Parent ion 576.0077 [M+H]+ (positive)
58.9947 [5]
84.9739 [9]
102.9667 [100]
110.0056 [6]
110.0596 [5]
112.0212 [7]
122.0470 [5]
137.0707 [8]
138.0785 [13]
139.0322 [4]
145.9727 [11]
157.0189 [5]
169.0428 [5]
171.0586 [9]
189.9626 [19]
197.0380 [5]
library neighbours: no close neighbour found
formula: C17H17N7O8S4
smiles: O=C(N)C(C(=O)O)=C1SC(C(=O)NC2(OC)C(=O)N3C(C(=O)O)=C(CSc4nnnn4C)CSC32)S1
name: cefotetan
instrument: Orbitrap ID-X
collision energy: NCE 60%
